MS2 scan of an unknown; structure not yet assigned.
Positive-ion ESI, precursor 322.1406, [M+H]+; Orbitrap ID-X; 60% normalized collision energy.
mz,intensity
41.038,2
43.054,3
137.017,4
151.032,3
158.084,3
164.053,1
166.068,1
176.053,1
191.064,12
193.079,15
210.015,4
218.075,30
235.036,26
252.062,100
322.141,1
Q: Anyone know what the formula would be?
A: C16H23N3S2
Q: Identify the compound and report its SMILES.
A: CC(C)CCSc1nc(N)c2c3c(sc2n1)CC(C)CC3
